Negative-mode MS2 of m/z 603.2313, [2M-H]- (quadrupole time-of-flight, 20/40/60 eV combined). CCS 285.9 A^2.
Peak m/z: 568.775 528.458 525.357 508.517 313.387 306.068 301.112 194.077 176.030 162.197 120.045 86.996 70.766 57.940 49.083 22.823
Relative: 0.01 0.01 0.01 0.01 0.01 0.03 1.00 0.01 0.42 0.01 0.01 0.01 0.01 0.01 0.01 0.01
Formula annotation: C15H18N4OS. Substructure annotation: urea, benzene ring. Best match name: 3-(2-methylcyclopentyl)-1-(3-phenyl-1,2,4-thiadiazol-5-yl)urea. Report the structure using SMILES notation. n1c(-c2ccccc2)nsc1NC(=O)NC1CCCC1C.
